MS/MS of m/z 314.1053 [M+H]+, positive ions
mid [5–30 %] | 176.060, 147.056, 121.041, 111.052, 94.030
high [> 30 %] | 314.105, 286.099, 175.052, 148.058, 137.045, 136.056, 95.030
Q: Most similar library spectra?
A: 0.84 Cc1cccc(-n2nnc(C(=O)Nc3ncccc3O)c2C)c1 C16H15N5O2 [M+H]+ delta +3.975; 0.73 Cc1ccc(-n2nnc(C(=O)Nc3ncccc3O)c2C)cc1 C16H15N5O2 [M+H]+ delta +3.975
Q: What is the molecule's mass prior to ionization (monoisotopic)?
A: 313.0975
Q: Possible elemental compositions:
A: C17H16ClN3O (-0.5 ppm), C15H12FN5O2 (+1.7 ppm), C18H11N5O (+5.3 ppm), C14H16FNO6 (+5.9 ppm); 45 CHNOPSFCl formulas within 10 ppm
Q: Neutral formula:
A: C15H12FN5O2
Q: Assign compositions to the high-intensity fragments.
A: 95.030 C6H4F+
Q: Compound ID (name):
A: 1-(4-fluorophenyl)-N-(3-hydroxypyridin-2-yl)-5-methyl-1H-1,2,3-triazole-4-carboxamide
Q: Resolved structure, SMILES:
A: n1(-c2ccc(F)cc2)nnc(C(=O)Nc2ncccc2O)c1C
Q: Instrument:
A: Bruker timsTOF Pro 2
Q: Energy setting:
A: 20/40/60 eV combined
Q: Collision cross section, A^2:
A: 173.1
